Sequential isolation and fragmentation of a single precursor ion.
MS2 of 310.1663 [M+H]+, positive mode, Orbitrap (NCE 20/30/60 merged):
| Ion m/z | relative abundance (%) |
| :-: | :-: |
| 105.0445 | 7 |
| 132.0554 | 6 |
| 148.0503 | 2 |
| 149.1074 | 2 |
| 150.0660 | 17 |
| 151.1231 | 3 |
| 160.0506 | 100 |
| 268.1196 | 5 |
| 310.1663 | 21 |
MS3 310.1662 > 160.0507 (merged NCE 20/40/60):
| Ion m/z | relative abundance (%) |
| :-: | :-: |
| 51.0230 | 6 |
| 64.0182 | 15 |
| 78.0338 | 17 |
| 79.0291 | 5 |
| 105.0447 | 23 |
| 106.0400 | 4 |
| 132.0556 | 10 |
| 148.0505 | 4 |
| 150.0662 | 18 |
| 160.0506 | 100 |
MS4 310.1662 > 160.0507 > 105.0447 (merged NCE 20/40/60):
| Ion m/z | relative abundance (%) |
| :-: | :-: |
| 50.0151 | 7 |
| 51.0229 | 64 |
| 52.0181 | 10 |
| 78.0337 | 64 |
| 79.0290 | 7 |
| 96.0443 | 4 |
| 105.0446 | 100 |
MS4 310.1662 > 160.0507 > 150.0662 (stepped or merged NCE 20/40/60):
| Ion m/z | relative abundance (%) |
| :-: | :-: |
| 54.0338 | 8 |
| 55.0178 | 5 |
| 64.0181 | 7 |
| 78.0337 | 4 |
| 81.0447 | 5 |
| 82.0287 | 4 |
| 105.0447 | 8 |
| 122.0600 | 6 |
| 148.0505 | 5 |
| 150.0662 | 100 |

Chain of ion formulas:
C17H20N5O+ -(C9H14N2)-> C8H6N3O+ -(C2HNO)-> C6H5N2+
Q: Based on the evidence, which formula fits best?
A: C17H19N5O
Q: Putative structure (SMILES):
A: n1cc(C(=O)N(Cc2ccccn2)C(C)C)cc2c(C)[nH]nc12
